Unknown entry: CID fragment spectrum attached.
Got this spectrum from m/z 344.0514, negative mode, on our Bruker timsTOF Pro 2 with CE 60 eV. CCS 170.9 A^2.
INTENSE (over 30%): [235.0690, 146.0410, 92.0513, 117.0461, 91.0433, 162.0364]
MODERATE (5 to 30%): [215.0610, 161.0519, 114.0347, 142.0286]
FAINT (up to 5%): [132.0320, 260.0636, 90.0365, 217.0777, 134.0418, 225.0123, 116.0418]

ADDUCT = [M-H]-
NEUTRAL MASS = 345.0583
PRECURSOR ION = C16H11FN3O3S-
FRAGMENTS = 146.0410 C9H5FN-; 117.0461 C7H5N2-; 91.0433 C6H5N-
FORMULA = C16H12FN3O3S
RDBE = 12
GROUPS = amide; aniline nitrogen; sulfonamide; benzene ring; pyridine; aryl fluoride
SMILES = NC(=O)c1ccccc1NS(=O)(=O)c1ccc(F)c2ncccc12
